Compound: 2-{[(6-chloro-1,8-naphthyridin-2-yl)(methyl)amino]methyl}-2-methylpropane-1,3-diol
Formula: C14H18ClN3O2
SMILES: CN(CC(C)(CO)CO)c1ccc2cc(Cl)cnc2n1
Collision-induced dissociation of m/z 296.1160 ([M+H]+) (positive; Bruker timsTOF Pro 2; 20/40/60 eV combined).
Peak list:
163.0064 20
178.0265 8
192.0333 8
194.0470 34
206.0483 41
278.1057 28
296.1167 100
